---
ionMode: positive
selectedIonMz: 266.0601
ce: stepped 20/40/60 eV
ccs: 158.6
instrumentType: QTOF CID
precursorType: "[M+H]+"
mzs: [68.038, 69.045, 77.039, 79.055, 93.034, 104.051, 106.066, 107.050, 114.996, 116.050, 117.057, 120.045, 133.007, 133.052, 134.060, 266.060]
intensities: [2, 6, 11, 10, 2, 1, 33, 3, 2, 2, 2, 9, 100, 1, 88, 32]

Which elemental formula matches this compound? C11H11N3O3S. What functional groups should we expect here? aniline nitrogen; sulfonamide; benzene ring; pyrazole. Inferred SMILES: O=S(=O)(c1cn[nH]c1)N1CCOc2ccccc21.
